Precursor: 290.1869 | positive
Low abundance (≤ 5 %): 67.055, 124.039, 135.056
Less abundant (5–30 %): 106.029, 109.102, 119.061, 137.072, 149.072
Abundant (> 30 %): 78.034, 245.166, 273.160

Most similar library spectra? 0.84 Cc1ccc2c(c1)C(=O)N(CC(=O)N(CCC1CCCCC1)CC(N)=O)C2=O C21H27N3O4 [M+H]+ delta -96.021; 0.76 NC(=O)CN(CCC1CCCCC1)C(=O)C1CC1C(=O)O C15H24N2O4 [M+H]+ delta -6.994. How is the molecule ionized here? [M+H]+. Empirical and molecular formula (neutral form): C16H23N3O2. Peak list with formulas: 273.160 C16H21N2O2+, 245.166 C15H21N2O+, 149.072 C8H9N2O+, 106.029 C6H4NO+, 78.034 C5H4N+. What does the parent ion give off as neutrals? H3N (ammonia) to 273.160, CH3NO (formamide (or NH3 + CO)) to 245.166. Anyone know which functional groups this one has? amide, pyridine. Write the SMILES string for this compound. NC(=O)CN(CCC1CCCCC1)C(=O)c1ccccn1. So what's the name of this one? 2-[N-(2-cyclohexylethyl)-1-(pyridin-2-yl)formamido]acetamide. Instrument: Bruker timsTOF Pro 2. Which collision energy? 20/40/60 eV combined. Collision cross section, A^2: 174.0.
